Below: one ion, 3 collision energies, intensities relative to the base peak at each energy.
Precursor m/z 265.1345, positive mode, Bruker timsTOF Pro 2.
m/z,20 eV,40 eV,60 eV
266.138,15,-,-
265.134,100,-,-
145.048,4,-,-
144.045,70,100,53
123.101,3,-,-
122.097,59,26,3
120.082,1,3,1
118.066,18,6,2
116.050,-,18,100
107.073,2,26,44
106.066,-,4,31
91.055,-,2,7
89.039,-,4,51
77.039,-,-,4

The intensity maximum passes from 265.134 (C17H17N2O+) at low energy to 116.050 (C8H6N+) at high energy.
Which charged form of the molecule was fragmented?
[M+H]+
MS2 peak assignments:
144.045 C9H6NO+; 122.097 C8H12N+; 118.066 C8H8N+; 116.050 C8H6N+; 107.073 C7H9N+; 106.066 C7H8N+; 89.039 C7H5+
Proposed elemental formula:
C17H16N2O
Structure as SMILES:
Cc1ccc(NC(=O)c2c[nH]c3ccccc23)c(C)c1
